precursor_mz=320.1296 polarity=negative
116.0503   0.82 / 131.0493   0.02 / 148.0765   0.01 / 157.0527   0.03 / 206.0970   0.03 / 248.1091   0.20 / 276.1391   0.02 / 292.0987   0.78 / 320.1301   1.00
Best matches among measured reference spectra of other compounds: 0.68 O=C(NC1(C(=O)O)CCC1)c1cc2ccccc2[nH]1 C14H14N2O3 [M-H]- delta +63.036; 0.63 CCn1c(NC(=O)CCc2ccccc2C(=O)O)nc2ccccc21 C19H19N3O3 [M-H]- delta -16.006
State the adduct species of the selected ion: [M-H]-
Q: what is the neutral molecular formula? C20H19NO3
Annotated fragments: 292.0987 C18H14NO3-, 248.1091 C17H14NO-, 116.0503 C8H6N-
Functional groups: carboxylic acid; amide; benzene ring; pyrrolidine
Best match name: 4-(3-{11-azatricyclo[6.2.1.0,2,7]undeca-2,4,6-trien-11-yl}-3-oxopropyl)benzoic acid
Canonical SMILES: O=C(O)c1ccc(CCC(=O)N2C3CCC2c2ccccc23)cc1
Which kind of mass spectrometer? Bruker timsTOF Pro 2
CE: 20/40/60 eV combined
CCS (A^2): 180.7
